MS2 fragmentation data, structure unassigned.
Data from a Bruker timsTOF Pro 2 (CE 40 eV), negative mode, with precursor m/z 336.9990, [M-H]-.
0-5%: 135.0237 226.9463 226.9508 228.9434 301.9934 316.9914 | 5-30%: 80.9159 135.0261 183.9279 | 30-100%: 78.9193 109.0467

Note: [M-H]- assumed; M = 336.9990 + 1.0073 = 338.0063 Da.
Allowing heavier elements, C14H12BrFN2O2 fits at -1.0 ppm (RDBE 9).
Fragment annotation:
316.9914 C14H10BrN2O2-, loss of hydrogen fluoride (FH)
183.9279 C5HBrN2O-, loss of C9H10FO
135.0261 C8H4FO-, loss of C6H7BrN2O
109.0467 C7H6F-, loss of C7H5BrN2O2
78.9193 Br-, loss of C14H11FN2O2; bromide
Product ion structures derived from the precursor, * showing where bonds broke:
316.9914 *c1ccccc1CC(=O)Nc1cc(Br)c(=O)n(C)c1
183.9279 *Nc1cc(Br)c(=O)n(*)c1
135.0261 *C(=O)Cc1ccccc1F
109.0467 *Cc1ccccc1F
The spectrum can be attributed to N-(5-bromo-1-methyl-6-oxo-1,6-dihydropyridin-3-yl)-2-(2-fluorophenyl)acetamide, C14H12BrFN2O2, Cn1cc(NC(=O)Cc2ccccc2F)cc(Br)c1=O.
